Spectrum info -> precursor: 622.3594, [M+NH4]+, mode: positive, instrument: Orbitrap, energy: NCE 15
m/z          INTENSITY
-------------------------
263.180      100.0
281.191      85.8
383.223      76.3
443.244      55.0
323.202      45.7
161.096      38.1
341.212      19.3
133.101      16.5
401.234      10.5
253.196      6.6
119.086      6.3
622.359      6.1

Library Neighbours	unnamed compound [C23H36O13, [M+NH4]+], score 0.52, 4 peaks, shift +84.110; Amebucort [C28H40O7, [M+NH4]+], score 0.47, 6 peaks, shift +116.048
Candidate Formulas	C33H48O10 (+1.4 ppm), C25H49ClF3N6O3P (+1.9 ppm), C27H49F5N4OS2 (-2.0 ppm), C34H49FO6S (+3.6 ppm), C25H49N8O5PS (-4.7 ppm); 187 CHNOPSFCl formulas within 5 ppm
Formula	C33H48O10
Precursor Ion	C33H52NO10+
Fragments	443.244 C26H35O6+, 383.223 C24H31O4+, 341.212 C22H29O3+, 161.096 C11H13O+, 133.101 C10H13+
Class	Lipids and lipid-like molecules > Prenol lipids > Diterpenoids
Np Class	Terpenoids / Diterpenoids
Smiles	C=C1C(OC(C)=O)CCC2(C)C(OC(C)=O)C(OC(C)=O)C3=C(C)CC(OC(=O)C(C)CC)C(C(OC(C)=O)C12)C3(C)C
Reported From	Taxus wallichiana
